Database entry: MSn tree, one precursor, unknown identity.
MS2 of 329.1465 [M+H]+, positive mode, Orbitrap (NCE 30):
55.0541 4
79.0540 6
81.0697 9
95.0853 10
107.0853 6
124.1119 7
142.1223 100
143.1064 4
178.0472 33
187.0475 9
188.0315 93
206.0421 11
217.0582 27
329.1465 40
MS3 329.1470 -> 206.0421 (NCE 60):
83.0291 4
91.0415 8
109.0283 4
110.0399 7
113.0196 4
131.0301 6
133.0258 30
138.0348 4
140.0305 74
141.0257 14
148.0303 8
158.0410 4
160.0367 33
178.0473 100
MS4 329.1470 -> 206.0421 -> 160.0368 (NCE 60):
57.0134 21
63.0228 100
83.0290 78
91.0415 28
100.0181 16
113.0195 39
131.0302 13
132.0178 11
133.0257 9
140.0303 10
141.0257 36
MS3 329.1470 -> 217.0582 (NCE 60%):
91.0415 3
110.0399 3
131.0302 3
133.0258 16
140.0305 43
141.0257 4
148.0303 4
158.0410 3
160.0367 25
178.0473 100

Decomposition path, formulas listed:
C16H20F3N2O2+ -(C7H12O)-> C9H8F3N2O+
What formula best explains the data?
C16H19F3N2O2
Best-matching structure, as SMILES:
O=C(Cc1cc(C(F)(F)F)ccn1)N1CC(C2CCOCC2)C1
